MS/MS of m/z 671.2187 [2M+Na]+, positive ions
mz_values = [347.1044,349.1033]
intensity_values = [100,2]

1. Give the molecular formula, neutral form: C15H20N2O4S
2. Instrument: Bruker timsTOF Pro 2
3. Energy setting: 20 eV
4. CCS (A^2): 255.3
